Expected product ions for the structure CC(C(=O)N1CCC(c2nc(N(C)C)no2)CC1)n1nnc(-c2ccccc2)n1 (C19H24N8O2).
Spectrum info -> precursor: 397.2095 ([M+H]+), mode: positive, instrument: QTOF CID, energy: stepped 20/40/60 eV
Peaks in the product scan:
Large, 30-100% | 105.034; 112.076 [C6H10NO+]; 168.103
Medium, 5-30% | 82.066 [C5H8N+]; 84.082 [C5H10N+]; 104.050; 110.061 [C6H8NO+]; 112.051 [C4H6N3O+]; 160.077; 195.125 [C9H15N4O+]; 223.120 [C10H15N4O2+]; 235.156 [C12H19N4O+]
Collision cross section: 189.4
